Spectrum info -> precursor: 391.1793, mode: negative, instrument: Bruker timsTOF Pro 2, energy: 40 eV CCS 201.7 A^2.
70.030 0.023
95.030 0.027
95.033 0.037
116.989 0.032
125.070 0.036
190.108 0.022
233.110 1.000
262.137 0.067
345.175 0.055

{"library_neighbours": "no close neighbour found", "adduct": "[M+HCOO]-", "candidate_formulas": "C18H23FN4O2 (+1.7 ppm), C10H27FN6O4S (+3.6 ppm), C14H29ClF2N2O3 (-6.9 ppm), C12H28ClFN4O4 (+8.0 ppm); 45 CHNOPSFCl formulas within 10 ppm", "formula": "C18H23FN4O2", "fragments": "345.175 C18H22FN4O2-; 262.137 C14H17FN3O-; 233.110 C13H14FN2O-", "smiles": "Cc1cc(CNC(=O)NC2CCN(Cc3ccc(F)cc3)CC2)on1", "name": "1-{1-[(4-fluorophenyl)methyl]piperidin-4-yl}-3-[(3-methyl-1,2-oxazol-5-yl)methyl]urea"}
